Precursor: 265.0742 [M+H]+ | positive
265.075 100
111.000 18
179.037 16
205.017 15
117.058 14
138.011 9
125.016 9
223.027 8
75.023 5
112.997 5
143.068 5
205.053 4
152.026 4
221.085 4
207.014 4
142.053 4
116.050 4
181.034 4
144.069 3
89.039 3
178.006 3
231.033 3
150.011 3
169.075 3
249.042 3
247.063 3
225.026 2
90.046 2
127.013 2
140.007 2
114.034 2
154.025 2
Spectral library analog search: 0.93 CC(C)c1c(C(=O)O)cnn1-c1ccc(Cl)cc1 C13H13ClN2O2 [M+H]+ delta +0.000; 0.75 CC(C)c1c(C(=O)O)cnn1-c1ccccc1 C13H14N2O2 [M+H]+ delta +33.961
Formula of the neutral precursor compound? C13H13ClN2O2
Precursor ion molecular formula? C13H14ClN2O2+
Label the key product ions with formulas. 223.027 C10H8ClN2O2+; 221.085 C12H14ClN2+; 205.053 C11H10ClN2+; 205.017 C10H6ClN2O+; 179.037 C9H8ClN2+; 125.016 C7H6Cl+; 111.000 C6H4Cl+; 75.023 C6H3+
Class-specific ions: 125.016 = chlorobenzyl
Inferred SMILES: CC(C)c1c(C(=O)O)cnn1-c1cccc(Cl)c1
Instrument: Bruker timsTOF Pro 2
Which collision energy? stepped 20/40/60 eV
Collision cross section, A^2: 159.3
